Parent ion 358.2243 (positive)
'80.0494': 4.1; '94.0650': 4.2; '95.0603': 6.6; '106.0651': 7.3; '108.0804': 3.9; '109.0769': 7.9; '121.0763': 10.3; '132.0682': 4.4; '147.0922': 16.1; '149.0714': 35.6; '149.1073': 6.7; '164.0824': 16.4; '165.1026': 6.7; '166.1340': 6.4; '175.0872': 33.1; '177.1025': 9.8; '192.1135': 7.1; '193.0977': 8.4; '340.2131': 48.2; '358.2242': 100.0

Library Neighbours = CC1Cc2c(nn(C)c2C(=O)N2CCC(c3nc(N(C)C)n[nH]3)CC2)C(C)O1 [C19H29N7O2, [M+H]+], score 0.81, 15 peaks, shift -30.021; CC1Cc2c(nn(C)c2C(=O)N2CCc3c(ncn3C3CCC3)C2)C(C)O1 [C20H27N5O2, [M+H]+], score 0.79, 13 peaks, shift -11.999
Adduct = [M+H]+
Neutral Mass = 357.2165
Formula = C19H27N5O2
Neutral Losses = H2O (water) to 340.2131
Groups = amide, piperidine, imidazole, pyrazole
Smiles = CC1Cc2c(nn(C)c2C(=O)N2CCC(c3cncn3C)CC2)C(C)O1
Instrument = Bruker timsTOF Pro 2
Collision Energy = stepped 20/40/60 eV
Ccs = 198.7
